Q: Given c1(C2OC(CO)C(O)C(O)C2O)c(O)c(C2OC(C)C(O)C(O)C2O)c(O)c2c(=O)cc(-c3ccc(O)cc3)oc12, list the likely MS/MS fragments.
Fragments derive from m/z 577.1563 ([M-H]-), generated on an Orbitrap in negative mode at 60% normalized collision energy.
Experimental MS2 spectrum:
m/z 296.0691|0.41; 297.0767|0.76; 323.0563|0.28; 325.0717|0.49; 337.0718|0.26; 353.0668|1.00; 365.0664|0.33; 383.0774|0.85
